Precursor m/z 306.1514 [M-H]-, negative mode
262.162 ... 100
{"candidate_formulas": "C17H22FNO3 (+1.0 ppm), C15H24F3NS (+1.7 ppm), C15H21F4NO (+9.0 ppm), C13H18FN7O (+9.7 ppm); 22 CHNOPSFCl formulas within 10 ppm", "formula": "C17H22FNO3", "precursor_ion": "C17H21FNO3-", "fragments": "262.162 C16H21FNO-", "smiles": "O=C(O)C(c1ccc(F)cc1)N1CCC2(O)CCCCC2C1", "instrument": "Bruker timsTOF Pro 2", "collision_energy": "20 eV", "ccs": "175.2"}
